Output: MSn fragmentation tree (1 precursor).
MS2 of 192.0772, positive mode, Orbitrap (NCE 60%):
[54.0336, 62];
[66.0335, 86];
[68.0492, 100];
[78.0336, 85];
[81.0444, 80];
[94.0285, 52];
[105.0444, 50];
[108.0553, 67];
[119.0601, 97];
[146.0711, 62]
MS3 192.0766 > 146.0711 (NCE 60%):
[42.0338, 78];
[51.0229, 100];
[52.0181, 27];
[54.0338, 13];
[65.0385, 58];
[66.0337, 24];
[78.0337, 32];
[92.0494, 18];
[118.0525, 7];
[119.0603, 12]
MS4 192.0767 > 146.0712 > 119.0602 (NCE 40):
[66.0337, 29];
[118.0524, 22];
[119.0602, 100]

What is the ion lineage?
C9H10N3O2+ -(CH2O2)-> C8H8N3+ -(CHN)-> C7H7N2+
Q: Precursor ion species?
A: [M+H]+
Q: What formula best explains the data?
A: C9H9N3O2
Q: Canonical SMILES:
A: n1c(C)cc2ncc(C(=O)O)c(C)n12
